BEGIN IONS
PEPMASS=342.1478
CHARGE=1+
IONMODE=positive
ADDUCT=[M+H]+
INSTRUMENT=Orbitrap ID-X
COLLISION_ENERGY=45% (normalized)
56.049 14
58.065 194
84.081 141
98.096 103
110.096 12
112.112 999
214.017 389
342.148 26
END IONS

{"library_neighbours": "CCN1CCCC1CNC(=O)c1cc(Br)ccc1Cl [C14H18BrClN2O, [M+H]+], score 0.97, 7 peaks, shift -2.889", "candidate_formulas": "C15H23N3O4S (-1.2 ppm), C16H16FN7O (+1.4 ppm), C16H24FN3S2 (+2.8 ppm), C12H24FN3O5S (-4.5 ppm); 26 CHNOPSFCl formulas within 5 ppm", "formula": "C15H23N3O4S", "fragments": "214.017 C8H8NO4S+; 112.112 C7H14N+; 98.096 C6H12N+; 84.081 C5H10N+; 58.065 C3H8N+", "class": "Benzene and substituted derivatives / Benzenesulfonamides", "smiles": "CCN1CCCC1CNC(=O)c1cc(S(N)(=O)=O)ccc1OC", "name": "Levosulpiride"}
